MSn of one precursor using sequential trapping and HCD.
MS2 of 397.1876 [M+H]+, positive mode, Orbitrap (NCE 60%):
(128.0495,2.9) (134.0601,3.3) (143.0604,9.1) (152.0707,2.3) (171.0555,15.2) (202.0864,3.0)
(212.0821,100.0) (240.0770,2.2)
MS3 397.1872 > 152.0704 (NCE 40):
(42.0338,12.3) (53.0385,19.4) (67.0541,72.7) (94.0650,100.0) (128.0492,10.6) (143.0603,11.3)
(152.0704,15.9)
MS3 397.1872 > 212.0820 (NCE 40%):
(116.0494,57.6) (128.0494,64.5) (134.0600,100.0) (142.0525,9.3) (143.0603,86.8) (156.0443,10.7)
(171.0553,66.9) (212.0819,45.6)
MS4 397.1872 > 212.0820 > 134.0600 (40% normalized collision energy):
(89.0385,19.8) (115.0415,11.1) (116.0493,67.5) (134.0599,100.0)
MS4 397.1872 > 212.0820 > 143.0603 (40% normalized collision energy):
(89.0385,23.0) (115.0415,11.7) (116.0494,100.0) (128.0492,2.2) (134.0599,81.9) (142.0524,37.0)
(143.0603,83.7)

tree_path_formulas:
C21H25N4O4+ -(C13H15N3O2)-> C8H10NO2+
C21H25N4O4+ -(C9H15NO3)-> C12H10N3O+ -(C4H2N2)-> C8H8NO+
C21H25N4O4+ -(C9H15NO3)-> C12H10N3O+ -(C3H3NO)-> C9H7N2+
formula: C21H24N4O4
smiles: c12ccc(-c3nnc(C)o3)cc1n(CC(=O)N1CCCC(C(=O)OCC)C1)cc2
name: ETHYL 1-{2-[6-(5-METHYL-1,3,4-OXADIAZOL-2-YL)-1H-INDOL-1-YL]ACETYL}PIPERIDINE-3-CARBOXYLATE
